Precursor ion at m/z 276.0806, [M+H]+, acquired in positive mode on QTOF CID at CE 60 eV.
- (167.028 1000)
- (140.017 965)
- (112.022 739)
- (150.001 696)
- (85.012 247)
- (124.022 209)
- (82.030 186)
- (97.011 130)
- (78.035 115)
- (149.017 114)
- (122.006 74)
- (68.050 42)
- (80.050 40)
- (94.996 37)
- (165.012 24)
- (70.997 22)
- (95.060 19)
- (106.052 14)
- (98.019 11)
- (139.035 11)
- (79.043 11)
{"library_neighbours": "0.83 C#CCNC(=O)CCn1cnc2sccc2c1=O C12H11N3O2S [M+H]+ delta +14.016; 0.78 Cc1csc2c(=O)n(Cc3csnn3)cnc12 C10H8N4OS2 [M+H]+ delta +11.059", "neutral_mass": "275.0728", "candidate_formulas": "C13H13N3O2S (+1.7 ppm), C18H10FNO (-4.8 ppm), C14H14NO3P (+8.0 ppm); 35 CHNOPSFCl formulas within 10 ppm", "formula": "C13H13N3O2S", "smiles": "C(c1conc1CC)n1cnc2c(C)csc2c1=O"}
